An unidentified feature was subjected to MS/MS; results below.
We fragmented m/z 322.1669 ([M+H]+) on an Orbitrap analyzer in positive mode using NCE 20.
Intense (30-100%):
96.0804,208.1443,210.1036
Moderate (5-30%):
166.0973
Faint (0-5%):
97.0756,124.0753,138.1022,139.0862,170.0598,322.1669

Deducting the [M+H]+ adduct from the precursor gives 322.1669 - 1.0073 = 321.1596 Da.
The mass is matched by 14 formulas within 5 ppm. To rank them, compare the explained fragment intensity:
C15H20FN5O2 -1.5 ppm, 100%
C18H19N5O +2.1 ppm, 100%
C16H24N3O2P -3.1 ppm, 100%
C10H21ClFN9 +1.2 ppm, 99%
Fragment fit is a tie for C15H20FN5O2 and C18H19N5O. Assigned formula C15H20FN5O2 (-1.5 ppm, RDBE 8).
Explaining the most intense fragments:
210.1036 C10H13FN3O+, loss of C5H8N2O
208.1443 C11H18N3O+, loss of C4H3FN2O
166.0973 C8H12N3O+, loss of C7H9FN2O
96.0804 C6H10N+, loss of C9H11FN4O2
Observed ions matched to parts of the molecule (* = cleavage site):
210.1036 *CN1CCC(Oc2ncc(F)cn2)CC1
208.1443 *C1CCN(Cc2nc(C(C)C)no2)CC1
96.0804 *CN1CCC(*)CC1
Spectrum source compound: CC(C)c1noc(CN2CCC(Oc3ncc(F)cn3)CC2)n1, C15H20FN5O2.
